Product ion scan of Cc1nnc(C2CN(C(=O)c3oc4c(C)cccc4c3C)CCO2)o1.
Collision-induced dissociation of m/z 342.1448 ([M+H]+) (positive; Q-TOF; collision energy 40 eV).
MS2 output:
* (91.0548 2)
* (99.0559 3)
* (115.0549 5)
* (117.0706 8)
* (145.0655 2)
* (168.0772 5)
* (173.0605 100)
* (216.1029 3)
Collision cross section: 179.0
